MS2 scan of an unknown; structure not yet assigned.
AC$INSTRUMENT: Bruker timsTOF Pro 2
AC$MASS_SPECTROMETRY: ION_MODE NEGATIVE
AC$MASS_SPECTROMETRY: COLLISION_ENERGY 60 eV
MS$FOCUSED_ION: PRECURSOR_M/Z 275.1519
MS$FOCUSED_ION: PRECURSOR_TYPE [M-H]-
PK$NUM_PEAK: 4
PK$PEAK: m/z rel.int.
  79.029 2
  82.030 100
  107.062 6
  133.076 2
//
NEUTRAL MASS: 276.1586
FRAGMENTS: 107.062 C6H7N2-, 82.030 C4H4NO-
FORMULA: C14H20N4O2
GROUPS: amide, lactam, pyrimidine
SMILES: CCc1ncnc(CC)c1C(=O)NCC1CNC(=O)C1
